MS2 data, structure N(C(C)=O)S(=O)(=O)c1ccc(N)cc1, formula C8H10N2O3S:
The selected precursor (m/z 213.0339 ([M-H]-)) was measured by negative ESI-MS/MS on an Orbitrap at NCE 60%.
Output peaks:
        Mass    Rel. Int.   annotation
      41.998          100         CNO-
      58.029           59      C2H4NO-
      61.970           10         NOS-
      63.962           44         O2S-
      77.965            6        NO2S-
      78.973           16       HNO2S-
      79.957           27         O3S-
      79.981           23      H2NO2S-
      91.042            9       C6H5N-
      92.050            8       C6H6N-
     107.037           15
     108.045           12
     156.012            6    C6H6NO2S-
     171.023           13   C6H7N2O2S-
